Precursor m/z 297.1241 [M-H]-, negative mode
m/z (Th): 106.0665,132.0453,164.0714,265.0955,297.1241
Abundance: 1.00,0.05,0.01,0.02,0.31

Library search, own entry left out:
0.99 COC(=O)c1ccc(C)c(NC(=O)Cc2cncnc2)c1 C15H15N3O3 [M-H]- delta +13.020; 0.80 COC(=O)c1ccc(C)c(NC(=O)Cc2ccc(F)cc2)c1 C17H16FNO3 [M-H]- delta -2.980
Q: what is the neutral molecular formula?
C17H18N2O3
Major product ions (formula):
132.0453 C8H6NO-; 106.0665 C7H8N-
Equivalents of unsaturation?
10
Q: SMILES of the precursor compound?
c1(CC(=O)Nc2ccc(C)c(C(=O)OC)c2)ccc(C)nc1
Which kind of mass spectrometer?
Bruker timsTOF Pro 2
CE:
20 eV
CCS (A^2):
180.1
